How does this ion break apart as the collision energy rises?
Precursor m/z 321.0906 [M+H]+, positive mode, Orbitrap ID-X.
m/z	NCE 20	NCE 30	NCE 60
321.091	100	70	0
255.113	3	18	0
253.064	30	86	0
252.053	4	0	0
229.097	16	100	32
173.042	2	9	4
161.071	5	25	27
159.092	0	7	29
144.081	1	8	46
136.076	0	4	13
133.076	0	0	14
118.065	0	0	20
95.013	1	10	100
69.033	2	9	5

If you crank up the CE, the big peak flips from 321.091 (C15H17N2O4S+) to 95.013 (C5H3O2+).
formula	C15H16N2O4S
smiles	c1coc(C(=O)Nc2cc(N3CCCS3(=O)=O)ccc2C)c1
